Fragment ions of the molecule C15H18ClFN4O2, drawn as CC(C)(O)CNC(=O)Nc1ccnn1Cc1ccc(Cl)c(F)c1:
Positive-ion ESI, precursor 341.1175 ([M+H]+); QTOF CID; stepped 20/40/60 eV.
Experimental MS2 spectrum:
Abundant [> 30 %]: [143.0064 [C7H5ClF+]]
Less abundant [5–30 %]: [226.0547 [C10H10ClFN3+]	72.0808 [C4H10N+]	181.1090	252.0340 [C11H8ClFN3O+]	341.1176 [C15H19ClFN4O2+]	175.1123	107.0293 [C7H4F+]	121.0650	323.1073 [C15H17ClFN4O+]]
Low abundance [≤ 5 %]: [108.0366 [C7H5F+]]
CCS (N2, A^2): 181.5
